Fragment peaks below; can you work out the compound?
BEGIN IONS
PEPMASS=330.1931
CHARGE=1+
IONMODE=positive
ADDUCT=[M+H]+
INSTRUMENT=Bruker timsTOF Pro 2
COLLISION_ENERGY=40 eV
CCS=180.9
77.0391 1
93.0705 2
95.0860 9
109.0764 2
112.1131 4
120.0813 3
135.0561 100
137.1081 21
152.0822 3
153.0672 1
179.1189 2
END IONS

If [M+H]+ is correct, the neutral compound is 330.1931 - 1.0073 = 329.1858 Da.
Candidates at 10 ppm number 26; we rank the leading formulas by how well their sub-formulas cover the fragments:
C14H24FN5O3 -1.5 ppm, 100%
C17H23N5O2 +2.0 ppm, 100%
C12H24ClN9 +4.6 ppm, 100%
Fragments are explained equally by C17H23N5O2 and C12H24ClN9; identified formula C17H23N5O2 (+2.0 ppm, RDBE 9).
Working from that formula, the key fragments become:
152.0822 C7H10N3O+, loss of C10H14N2O
137.1081 C8H13N2+, loss of C9H11N3O2
135.0561 C7H7N2O+, loss of C10H17N3O
112.1131 C7H14N+, loss of C10H10N4O2
95.0860 C7H11+, loss of C10H13N5O2
Answer: C17H23N5O2, Cc1nc(C2(NC(=O)c3n[nH]c4c3CCC4)CCCCCC2)no1
